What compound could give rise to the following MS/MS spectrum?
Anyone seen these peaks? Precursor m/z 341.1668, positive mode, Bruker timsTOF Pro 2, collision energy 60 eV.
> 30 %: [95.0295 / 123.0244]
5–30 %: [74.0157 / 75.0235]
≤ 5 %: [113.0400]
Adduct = [M+H]+
Formula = C20H21FN2O2
Smiles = Cc1cccc(NC(=O)C2CCN(C(=O)c3ccc(F)cc3)CC2)c1
